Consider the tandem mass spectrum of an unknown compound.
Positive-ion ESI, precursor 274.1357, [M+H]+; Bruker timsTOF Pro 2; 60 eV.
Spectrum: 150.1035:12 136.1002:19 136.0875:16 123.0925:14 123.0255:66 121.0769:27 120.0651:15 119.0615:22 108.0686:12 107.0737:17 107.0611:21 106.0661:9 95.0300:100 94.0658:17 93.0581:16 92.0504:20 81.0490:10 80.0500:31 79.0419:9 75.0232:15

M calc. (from [M+H]+): 274.1357 - 1.0073 = 273.1284 Da
Candidate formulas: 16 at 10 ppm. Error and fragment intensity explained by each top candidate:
C12H17F2N3O2 -1.7 ppm, 95%
C15H16FN3O +2.5 ppm, 95%
C12H20FN3OS -9.8 ppm, 97%
Fragment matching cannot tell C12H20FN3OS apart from C15H16FN3O; the correct formula is C15H16FN3O (+2.5 ppm, RDBE 9).
Consistent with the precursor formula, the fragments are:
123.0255 C7H4FO+, loss of C8H13N3
108.0686 C6H8N2+, loss of C9H9FNO
95.0300 C6H4F+, loss of C9H13N3O
80.0500 C5H6N+, loss of C10H11FN2O
79.0419 C5H5N+, loss of C10H12FN2O
75.0232 C6H3+, loss of C9H14FN3O
Compound: CN(C)c1cc(CNC(=O)c2ccc(F)cc2)ccn1; Formula: C15H16FN3O
